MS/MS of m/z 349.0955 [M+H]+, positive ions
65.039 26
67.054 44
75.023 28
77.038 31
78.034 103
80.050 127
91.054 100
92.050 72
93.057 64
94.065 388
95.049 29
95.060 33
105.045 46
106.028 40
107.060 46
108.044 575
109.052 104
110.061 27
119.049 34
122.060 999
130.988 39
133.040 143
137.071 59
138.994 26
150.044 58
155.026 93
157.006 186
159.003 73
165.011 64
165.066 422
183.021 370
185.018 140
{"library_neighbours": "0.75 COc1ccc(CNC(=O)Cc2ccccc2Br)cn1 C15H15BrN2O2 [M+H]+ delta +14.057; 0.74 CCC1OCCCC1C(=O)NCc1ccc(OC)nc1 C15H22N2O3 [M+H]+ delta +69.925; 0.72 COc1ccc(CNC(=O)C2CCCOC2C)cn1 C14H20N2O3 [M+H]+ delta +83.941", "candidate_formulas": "C17H17ClN2O4 (+1.5 ppm), C13H24ClF2O2PS (-2.6 ppm), C11H18F2O10 (+4.1 ppm), C20H13FN2O3 (-8.0 ppm); 108 CHNOPSFCl formulas within 10 ppm", "formula": "C17H17ClN2O4", "fragments": "183.021 C9H8ClO2+; 165.066 C8H9N2O2+; 157.006 C7H6ClO2+; 133.040 C7H5N2O+; 122.060 C7H8NO+; 108.044 C6H6NO+; 94.065 C6H8N+; 80.050 C5H6N+", "rdbe": "10", "name": "2-(8-chloro-2,3-dihydro-1,4-benzodioxin-6-yl)-N-[(6-methoxypyridin-3-yl)methyl]acetamide", "smiles": "COc1ccc(CNC(=O)Cc2cc(Cl)c3c(c2)OCCO3)cn1", "instrument": "Bruker timsTOF Pro 2", "collision_energy": "60 eV", "ccs": "176.2"}
